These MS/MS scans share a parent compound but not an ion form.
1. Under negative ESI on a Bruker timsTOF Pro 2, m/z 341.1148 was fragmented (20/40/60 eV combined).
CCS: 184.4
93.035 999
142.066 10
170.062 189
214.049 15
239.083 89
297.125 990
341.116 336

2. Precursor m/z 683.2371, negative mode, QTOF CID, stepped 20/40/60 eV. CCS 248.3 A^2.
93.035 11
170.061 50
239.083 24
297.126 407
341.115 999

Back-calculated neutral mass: 342.1221 from 341.1148 as [M-H]-; 342.1222 from 683.2371 as [2M-H]-.
Which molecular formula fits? C18H18N2O5
Key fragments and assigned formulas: from the [M-H]- precursor, 297.125 C17H17N2O3-; 239.083 C14H11N2O2-; 170.062 C11H8NO-; 93.035 C6H5O-
SMILES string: O(c1ccccc1)c1ccc(C(=O)N2CCOCC2CC(=O)O)cn1
